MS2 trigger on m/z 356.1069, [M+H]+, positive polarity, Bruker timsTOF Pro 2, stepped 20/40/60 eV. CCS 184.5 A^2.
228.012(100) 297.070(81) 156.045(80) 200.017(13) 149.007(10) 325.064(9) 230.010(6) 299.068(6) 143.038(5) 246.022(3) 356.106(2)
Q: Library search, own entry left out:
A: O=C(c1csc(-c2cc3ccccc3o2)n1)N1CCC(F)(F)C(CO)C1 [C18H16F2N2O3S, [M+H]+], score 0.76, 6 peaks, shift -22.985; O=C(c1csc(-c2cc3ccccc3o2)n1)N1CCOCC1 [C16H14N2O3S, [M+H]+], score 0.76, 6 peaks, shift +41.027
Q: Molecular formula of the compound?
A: C18H17N3O3S
Q: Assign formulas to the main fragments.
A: 297.070 C16H13N2O2S+; 228.012 C12H6NO2S+; 200.017 C11H6NOS+
Q: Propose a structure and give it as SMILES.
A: CNC(=O)C1CCCN1C(=O)c1csc(-c2cc3ccccc3o2)n1
